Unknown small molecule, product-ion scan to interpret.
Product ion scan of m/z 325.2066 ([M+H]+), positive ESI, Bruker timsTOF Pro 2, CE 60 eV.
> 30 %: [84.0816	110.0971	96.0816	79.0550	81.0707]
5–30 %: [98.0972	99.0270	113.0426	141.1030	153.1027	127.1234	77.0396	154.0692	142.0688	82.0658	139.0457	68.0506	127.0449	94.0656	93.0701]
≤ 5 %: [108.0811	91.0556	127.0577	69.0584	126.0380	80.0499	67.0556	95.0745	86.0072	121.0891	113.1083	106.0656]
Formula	C16H28N4OS
Groups	tertiary amine; urea; piperidine; thiazole
Smiles	CNC(=O)NCC1CCCCN1Cc1nc(C(C)(C)C)cs1
